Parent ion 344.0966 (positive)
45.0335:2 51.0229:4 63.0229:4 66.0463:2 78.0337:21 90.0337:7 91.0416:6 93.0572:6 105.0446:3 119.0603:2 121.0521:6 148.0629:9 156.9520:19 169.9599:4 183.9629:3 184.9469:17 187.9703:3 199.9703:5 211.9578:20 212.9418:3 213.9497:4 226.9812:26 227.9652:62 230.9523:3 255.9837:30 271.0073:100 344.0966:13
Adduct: [M+H]+
State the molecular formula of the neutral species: C14H22BrN3O2
Which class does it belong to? Aminophenyl ethers
What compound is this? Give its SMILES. CCN(CC)CCNC(=O)c1cc(Br)c(N)cc1OC
Identified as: bromopride
MS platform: Orbitrap ID-X, MSn scans merged into one pseudo-MS2
Energy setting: stepped or merged NCE 20/30/40/60
